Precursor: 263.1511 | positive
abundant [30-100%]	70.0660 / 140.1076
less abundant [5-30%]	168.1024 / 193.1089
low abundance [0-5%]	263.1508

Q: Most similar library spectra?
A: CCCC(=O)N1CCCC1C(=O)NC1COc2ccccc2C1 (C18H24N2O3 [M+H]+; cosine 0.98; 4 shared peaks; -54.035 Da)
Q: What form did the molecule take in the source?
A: [M+H]+
Q: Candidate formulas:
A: C13H18N4O2 (+3.2 ppm), C12H23ClN2O2 (-3.7 ppm), C8H19ClN8 (+6.5 ppm), C8H18F4N4O (+8.2 ppm), C12H22O6 (+8.3 ppm); 9 CHNOPSFCl formulas within 10 ppm
Q: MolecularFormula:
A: C13H18N4O2
Q: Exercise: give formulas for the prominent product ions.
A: 168.1024 C9H14NO2+, 140.1076 C8H14NO+, 70.0660 C4H8N+
Q: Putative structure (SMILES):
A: CCCC(=O)N1CCCC1C(=O)Nc1cnccn1
Q: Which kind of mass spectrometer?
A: Bruker timsTOF Pro 2
Q: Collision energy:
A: 20 eV
